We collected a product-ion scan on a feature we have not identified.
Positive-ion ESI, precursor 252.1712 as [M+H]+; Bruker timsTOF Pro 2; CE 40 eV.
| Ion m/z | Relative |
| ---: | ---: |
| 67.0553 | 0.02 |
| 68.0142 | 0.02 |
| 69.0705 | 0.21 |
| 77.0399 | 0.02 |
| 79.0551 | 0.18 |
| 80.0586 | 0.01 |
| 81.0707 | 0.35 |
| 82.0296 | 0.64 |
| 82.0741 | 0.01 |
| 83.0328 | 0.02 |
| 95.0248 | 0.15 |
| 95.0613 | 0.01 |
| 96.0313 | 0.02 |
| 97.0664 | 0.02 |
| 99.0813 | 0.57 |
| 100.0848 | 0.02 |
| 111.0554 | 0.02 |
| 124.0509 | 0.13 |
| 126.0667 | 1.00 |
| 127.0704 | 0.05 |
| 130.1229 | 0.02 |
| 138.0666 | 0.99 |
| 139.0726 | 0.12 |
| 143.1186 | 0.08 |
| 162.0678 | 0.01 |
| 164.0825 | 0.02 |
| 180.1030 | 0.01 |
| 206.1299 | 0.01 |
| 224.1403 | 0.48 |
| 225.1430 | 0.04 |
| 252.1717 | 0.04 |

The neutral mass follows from [M+H]+ as 252.1712 - 1.0073 = 251.1639 Da.
Within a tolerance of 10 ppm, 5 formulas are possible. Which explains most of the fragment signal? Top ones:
C13H21N3O2 +2.2 ppm, 93%
C10H22FN3O3 -2.4 ppm, 18%
C8H22ClN7 +5.6 ppm, 35%
Unlike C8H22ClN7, C13H21N3O2 can explain m/z 99.0813, namely as C6H11O+.
Fragment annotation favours C13H21N3O2, with a +2.2 ppm error and RDBE of 5.
My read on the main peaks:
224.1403 C11H18N3O2+, loss of ethylene (C2H4)
138.0666 C6H8N3O+, loss of C7H14O
126.0667 C5H8N3O+, loss of C8H14O
99.0813 C6H11O+, loss of C7H11N3O
81.0707 C6H9+, loss of C7H13N3O2
Which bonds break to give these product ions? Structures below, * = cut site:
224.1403 *Oc1cc(N(C)CC2CCOCC2)ncn1
126.0667 *Oc1cc(N(*)C)ncn1
99.0813 *CC1CCOCC1
Conclusion: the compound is C1CC(CN(C)c2cc(OCC)ncn2)CCO1, formula C13H21N3O2.
